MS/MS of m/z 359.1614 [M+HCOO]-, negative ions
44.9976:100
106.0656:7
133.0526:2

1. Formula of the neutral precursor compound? C18H22N2O3
2. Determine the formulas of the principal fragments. 106.0656 C7H8N-
3. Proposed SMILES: COc1ccccc1C(CNC(=O)Nc1cccc(C)c1)OC
4. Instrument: Orbitrap ID-X
5. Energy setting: NCE 60%
